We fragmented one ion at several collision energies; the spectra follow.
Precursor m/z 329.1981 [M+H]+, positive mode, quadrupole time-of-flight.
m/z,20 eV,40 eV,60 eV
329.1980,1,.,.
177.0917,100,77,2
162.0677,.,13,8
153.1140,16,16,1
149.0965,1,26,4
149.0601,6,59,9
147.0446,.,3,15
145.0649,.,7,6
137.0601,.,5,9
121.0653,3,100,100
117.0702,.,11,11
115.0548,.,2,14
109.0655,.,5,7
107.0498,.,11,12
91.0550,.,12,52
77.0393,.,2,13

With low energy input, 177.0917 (C11H13O2+) is the prominent product ion; with high energy input, 121.0653 (C8H9O+) is.
1. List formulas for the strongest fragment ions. 177.0917 C11H13O2+; 153.1140 C7H13N4+; 149.0965 C10H13O+; 149.0601 C9H9O2+; 147.0446 C9H7O2+; 121.0653 C8H9O+; 117.0702 C9H9+; 115.0548 C9H7+
2. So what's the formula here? C18H24N4O2
3. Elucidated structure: COc1ccc2c(c1)C(NCc1ccnc(N(C)C)n1)CCCO2
4. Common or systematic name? 4-{[(7-methoxy-2,3,4,5-tetrahydro-1-benzoxepin-5-yl)amino]methyl}-N,N-dimethylpyrimidin-2-amine
